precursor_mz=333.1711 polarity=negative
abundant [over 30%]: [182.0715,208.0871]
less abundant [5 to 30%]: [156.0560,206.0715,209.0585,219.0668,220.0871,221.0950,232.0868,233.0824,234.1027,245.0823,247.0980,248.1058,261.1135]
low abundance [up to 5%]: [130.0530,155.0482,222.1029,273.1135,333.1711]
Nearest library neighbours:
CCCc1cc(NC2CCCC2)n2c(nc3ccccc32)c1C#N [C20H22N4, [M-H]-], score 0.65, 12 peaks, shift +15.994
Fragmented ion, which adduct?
[M-H]-
MolecularFormula:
C20H22N4O
Top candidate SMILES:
CCc1c(C)c(C#N)c2nc3ccccc3n2c1NCC1CCCO1
Instrument:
Orbitrap ID-X
Which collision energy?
NCE 60
